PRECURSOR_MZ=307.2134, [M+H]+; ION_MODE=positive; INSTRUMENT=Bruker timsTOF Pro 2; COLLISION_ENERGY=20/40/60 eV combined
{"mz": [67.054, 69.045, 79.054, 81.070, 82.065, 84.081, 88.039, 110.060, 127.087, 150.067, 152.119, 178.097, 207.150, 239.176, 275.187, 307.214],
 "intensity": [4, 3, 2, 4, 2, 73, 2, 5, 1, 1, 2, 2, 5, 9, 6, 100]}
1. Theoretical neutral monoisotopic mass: 306.2056
2. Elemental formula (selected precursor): C16H27N4O2+
3. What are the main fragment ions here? 275.187 C15H23N4O+, 239.176 C13H23N2O2+, 84.081 C5H10N+
4. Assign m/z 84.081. C5H10N+
5. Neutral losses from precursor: CH4O (methanol) to 275.187
6. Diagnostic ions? 84.081 = tetrahydropyridinium (piperidine type)
7. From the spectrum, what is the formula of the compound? C16H26N4O2
8. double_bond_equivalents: 6
9. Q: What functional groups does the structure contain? methoxy; urea; piperidine; imidazole
10. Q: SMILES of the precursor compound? COC1CCCCC1NC(=O)N1CCC(n2ccnc2)CC1
